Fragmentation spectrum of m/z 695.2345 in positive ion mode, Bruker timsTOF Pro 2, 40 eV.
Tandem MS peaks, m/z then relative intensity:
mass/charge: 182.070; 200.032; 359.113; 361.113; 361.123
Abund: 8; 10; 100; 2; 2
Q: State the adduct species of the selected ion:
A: [2M+Na]+
Q: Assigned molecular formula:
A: C18H16N4O3
Q: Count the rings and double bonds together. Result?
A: 13
Q: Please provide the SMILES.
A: CC(=O)Nc1ccc(O)c(C(=O)Nc2ccn(-c3ccccc3)n2)c1
